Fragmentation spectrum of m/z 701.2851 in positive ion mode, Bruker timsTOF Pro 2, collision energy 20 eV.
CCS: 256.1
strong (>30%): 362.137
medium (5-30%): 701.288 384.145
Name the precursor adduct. [2M+Na]+. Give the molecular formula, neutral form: C20H21NO4. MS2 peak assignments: 362.137 C20H21NNaO4+.
